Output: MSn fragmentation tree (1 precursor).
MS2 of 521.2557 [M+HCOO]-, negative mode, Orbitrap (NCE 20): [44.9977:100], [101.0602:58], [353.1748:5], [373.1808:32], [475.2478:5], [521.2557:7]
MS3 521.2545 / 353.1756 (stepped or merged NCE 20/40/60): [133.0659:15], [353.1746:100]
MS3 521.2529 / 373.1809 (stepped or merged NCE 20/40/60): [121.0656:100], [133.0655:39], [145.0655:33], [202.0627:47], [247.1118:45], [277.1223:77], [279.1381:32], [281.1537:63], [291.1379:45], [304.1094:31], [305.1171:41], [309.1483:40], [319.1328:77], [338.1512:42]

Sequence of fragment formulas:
C28H38FO8-, minus C6H13FO4 gives C22H25O4-
- Formula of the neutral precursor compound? C27H37FO6
- To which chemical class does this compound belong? Steroids and steroid derivatives / Hydroxysteroids
- Resolved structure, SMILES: CCCCC(=O)OC1(C(=O)CO)C(C)CC2C3CCC4=CC(=O)C=CC4(C)C3(F)C(O)CC21C
- What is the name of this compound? Betamethasone valerate
